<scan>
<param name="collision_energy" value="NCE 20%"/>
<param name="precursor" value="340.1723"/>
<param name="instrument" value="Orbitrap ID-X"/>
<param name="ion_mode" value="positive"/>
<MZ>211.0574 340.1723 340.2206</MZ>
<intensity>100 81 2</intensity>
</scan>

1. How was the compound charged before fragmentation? [M+H]+
2. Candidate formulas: C21H25NOS (-2.0 ppm), C15H24F3NO4 (-2.1 ppm), C12H24F2N5O2P (+4.3 ppm); 17 CHNOPSFCl formulas within 5 ppm
3. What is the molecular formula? C21H25NOS
4. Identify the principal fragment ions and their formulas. 211.0574 C14H11S+
5. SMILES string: c1ccc2c(c1)C(OC1CCCN(C)CC1)c1ccccc1CS2
